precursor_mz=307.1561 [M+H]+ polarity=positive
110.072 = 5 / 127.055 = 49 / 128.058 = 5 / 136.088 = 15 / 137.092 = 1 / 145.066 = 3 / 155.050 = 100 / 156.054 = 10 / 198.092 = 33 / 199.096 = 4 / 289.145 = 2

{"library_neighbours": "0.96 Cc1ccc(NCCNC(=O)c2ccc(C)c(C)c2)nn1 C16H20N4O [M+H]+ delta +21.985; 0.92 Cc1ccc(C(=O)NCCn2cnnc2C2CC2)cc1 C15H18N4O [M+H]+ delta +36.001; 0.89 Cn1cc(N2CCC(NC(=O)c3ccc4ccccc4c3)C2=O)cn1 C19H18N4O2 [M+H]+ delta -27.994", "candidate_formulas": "C18H18N4O (+2.5 ppm), C12H20F2N4O3 (-5.0 ppm), C13H18F4N4 (+6.7 ppm), C15H28ClO2P (-8.9 ppm); 28 CHNOPSFCl formulas within 10 ppm", "formula": "C18H18N4O", "fragments": "198.092 C13H12NO+, 155.050 C11H7O+, 127.055 C10H7+", "smiles": "Cc1ccc(NCCNC(=O)c2ccc3ccccc3c2)nn1", "instrument": "Bruker timsTOF Pro 2", "collision_energy": "40 eV", "ccs": "178.8"}
